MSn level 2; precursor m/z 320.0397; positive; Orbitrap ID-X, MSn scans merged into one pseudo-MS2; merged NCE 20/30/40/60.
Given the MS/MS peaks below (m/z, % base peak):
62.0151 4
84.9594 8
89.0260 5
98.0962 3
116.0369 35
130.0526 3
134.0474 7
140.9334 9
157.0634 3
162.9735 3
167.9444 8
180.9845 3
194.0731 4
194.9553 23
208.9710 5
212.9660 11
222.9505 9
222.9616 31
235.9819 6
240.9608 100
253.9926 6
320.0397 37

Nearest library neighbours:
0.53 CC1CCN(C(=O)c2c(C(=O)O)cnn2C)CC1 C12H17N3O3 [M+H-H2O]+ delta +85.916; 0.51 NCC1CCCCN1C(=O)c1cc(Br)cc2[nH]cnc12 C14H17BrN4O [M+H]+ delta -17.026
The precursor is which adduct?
[M+H-H2O]+
Deduce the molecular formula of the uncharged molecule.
C14H16BrN3O2
Fragmentation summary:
253.9926 C9H9BrN3O+, 235.9819 C9H7BrN3+, 222.9505 C8H4BrN2O+, 194.9553 C7H4BrN2+, 116.0369 C7H4N2+, 98.0962 C6H12N+
Annotation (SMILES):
CN(CC1(O)CCC1)C(=O)c1cc(Br)cc2[nH]cnc12
